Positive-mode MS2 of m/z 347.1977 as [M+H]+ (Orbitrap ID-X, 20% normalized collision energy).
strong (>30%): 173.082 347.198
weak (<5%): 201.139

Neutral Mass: 346.1906
Precursor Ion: C20H23N6+
Fragments: 173.082 C9H9N4+
Formula: C20H22N6
Rdbe: 13
Groups: benzene ring; imidazole; pyrazole
Smiles: CC(C)(C)c1nc2ccccc2n1C1CN(c2nccn3nccc23)C1
